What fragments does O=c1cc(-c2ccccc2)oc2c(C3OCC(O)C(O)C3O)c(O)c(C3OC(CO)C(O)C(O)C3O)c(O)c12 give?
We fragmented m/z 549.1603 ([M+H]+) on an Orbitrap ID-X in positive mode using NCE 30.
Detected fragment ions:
279.066: 14
291.066: 14
309.076: 38
321.076: 19
333.076: 27
339.086: 15
345.076: 16
363.087: 65
375.087: 61
387.087: 8
393.098: 100
411.108: 74
417.097: 16
429.099: 8
447.107: 9
459.110: 6
465.118: 22
477.119: 6
495.129: 16
